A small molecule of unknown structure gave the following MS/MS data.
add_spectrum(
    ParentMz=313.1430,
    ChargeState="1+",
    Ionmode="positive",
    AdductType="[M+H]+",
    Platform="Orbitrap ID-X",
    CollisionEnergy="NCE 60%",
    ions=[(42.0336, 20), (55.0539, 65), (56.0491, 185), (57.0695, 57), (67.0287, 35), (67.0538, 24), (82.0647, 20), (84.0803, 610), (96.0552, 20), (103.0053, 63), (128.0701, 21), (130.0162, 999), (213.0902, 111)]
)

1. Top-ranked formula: C14H21ClN4O2
2. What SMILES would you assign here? CC(C)(C)OC(=O)N1CCC(Nc2cc(Cl)ncn2)CC1
